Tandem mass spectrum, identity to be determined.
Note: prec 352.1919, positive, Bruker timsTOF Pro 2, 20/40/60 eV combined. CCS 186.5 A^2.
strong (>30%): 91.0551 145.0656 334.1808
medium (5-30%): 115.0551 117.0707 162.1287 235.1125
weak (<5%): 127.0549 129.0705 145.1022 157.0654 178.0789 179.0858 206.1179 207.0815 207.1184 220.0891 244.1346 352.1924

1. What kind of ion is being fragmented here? [M+H]+
2. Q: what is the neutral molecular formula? C22H25NO3
3. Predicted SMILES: CC(C(=O)N(Cc1ccccc1)CC(C)(C)O)c1cc2ccccc2o1
